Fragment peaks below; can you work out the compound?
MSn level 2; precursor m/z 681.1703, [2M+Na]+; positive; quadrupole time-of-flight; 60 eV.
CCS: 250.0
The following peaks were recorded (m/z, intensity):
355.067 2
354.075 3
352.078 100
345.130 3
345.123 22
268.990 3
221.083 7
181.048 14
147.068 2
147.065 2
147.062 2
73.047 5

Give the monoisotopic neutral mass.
329.0897
Determine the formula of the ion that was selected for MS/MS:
C30H34F4N2NaO6S2+
Neutral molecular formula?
C15H17F2NO3S
RDBE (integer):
7
Does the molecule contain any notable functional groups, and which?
amide; sulfone; benzene ring; aryl fluoride
Write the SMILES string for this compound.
CC1(NC(=O)C2CC2c2cccc(F)c2F)CCS(=O)(=O)C1
